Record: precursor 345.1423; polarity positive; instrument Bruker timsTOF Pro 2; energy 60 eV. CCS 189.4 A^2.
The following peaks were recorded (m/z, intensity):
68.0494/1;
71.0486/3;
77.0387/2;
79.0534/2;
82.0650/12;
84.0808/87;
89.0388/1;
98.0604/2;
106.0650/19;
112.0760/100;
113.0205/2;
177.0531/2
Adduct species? [M+H]+
Formula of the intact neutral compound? C16H19F3N2O3
Diagnostic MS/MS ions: 84.0808 = tetrahydropyridinium (piperidine type)
functional_groups: amide; lactam; benzene ring; trifluoromethyl
What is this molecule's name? 1-methyl-6-oxo-N-{4-[(2,2,2-trifluoroethoxy)methyl]phenyl}piperidine-2-carboxamide
In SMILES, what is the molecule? CN1C(=O)CCCC1C(=O)Nc1ccc(COCC(F)(F)F)cc1
